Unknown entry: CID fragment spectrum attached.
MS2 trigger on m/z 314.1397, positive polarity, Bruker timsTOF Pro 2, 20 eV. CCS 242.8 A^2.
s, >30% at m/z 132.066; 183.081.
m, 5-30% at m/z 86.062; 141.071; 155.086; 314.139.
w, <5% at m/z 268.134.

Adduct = [M+H]+
Neutral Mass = 313.1314
Precursor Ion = C18H20NO4+
Fragments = 268.134 C17H18NO2+, 183.081 C13H11O+, 155.086 C12H11+, 141.071 C11H9+, 132.066 C5H10NO3+, 86.062 C4H8NO+
Formula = C18H19NO4
Smiles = O=C(O)C1COCCN1C(=O)CCc1ccc2ccccc2c1
